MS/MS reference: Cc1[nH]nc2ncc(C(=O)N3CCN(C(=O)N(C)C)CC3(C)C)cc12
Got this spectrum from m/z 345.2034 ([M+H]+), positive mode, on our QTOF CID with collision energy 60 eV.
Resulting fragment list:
+++, above 30% of base peak: m/z 105.0448, 132.0561, 160.0512
++, 5-30%: m/z 72.0444, 78.0338, 92.0496, 106.0401, 121.0765, 162.0685
+, below 5%: m/z 77.0385, 91.0296, 147.0931
Collision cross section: 184.7
